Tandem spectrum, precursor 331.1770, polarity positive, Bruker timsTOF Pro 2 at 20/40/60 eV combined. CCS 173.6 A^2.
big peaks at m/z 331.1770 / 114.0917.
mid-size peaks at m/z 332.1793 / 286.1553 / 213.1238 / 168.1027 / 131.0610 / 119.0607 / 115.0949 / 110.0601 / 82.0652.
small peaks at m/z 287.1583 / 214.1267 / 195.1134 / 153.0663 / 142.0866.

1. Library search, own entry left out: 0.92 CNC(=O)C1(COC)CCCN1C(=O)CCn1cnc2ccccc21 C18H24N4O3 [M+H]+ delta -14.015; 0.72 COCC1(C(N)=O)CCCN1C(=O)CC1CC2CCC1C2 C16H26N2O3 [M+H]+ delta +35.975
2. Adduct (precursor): [M+H]+
3. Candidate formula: C17H22N4O3
4. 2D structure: COCC1(C(N)=O)CCCN1C(=O)CCn1cnc2ccccc21
